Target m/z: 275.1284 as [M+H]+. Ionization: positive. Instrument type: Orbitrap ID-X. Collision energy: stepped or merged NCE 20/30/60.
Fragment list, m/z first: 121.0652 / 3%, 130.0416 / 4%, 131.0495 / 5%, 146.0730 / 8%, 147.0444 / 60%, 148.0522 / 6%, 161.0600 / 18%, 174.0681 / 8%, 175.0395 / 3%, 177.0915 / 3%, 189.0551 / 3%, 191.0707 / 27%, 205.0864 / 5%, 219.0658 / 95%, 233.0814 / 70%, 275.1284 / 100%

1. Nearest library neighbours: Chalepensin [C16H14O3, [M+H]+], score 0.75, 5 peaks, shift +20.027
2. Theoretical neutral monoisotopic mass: 274.1205
3. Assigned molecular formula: C16H18O4
4. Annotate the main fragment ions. 233.0814 C13H13O4+, 205.0864 C12H13O3+, 161.0600 C10H9O2+, 148.0522 C9H8O2+, 147.0444 C9H7O2+
5. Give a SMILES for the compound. O(C)c1cc2cc(C(C)(C)C=C)c(=O)oc2cc1OC
6. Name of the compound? Rutacultin
